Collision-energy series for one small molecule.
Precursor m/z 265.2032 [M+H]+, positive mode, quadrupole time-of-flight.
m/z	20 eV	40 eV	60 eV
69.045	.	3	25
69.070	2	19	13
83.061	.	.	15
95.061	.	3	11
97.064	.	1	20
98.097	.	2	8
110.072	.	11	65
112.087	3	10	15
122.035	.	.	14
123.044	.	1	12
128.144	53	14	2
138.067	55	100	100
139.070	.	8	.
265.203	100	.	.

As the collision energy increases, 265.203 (C14H25N4O+) gives way to 138.067 (C6H8N3O+) as the dominant ion.
1. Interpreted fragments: 138.067 C6H8N3O+; 128.144 C8H18N+; 123.044 C5H5N3O+; 122.035 C5H4N3O+; 112.087 C5H10N3+; 110.072 C5H8N3+; 97.064 C6H9O+; 95.061 C5H7N2+
2. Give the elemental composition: C14H24N4O
3. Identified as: N-(1,5-dimethyl-1H-pyrazol-3-yl)-2-(propan-2-yl)piperidine-1-carboxamide
4. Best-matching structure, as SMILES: Cc1cc(NC(=O)N2CCCCC2C(C)C)nn1C
